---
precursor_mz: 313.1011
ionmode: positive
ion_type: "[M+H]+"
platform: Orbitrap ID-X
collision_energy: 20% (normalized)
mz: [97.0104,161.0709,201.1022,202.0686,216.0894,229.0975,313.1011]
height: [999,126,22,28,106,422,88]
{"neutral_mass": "312.0932", "candidate_formulas": "C25H12 (-0.2 ppm), C11H15F3N2O5 (+1.7 ppm), C17H16N2O2S (+1.8 ppm), C15H21O3PS (-3.5 ppm); 28 CHNOPSFCl formulas within 5 ppm", "formula": "C17H16N2O2S", "rdbe": "11", "smiles": "Cc1cc(NCc2cccs2)ccc1NC(=O)c1ccco1", "name": "N-{2-methyl-4-[(2-thienylmethyl)amino]phenyl}-2-furamide"}
